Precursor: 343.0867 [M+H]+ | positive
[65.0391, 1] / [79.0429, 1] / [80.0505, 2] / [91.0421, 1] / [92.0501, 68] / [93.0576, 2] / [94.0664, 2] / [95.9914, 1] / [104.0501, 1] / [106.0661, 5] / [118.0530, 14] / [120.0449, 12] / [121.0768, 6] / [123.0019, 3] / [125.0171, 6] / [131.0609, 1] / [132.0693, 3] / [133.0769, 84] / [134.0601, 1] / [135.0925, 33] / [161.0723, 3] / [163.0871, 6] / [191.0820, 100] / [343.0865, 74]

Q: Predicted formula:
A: C16H14N4O3S
Q: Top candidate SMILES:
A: O1CC(=O)N(C)C(c2cccnc2)C1c1nc(-c2cccs2)no1
Q: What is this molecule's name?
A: rac-(5R,6S)-4-methyl-5-(pyridin-3-yl)-6-[3-(thiophen-2-yl)-1,2,4-oxadiazol-5-yl]morpholin-3-one
Q: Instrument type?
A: Bruker timsTOF Pro 2
Q: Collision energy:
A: stepped 20/40/60 eV
Q: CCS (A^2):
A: 180.1
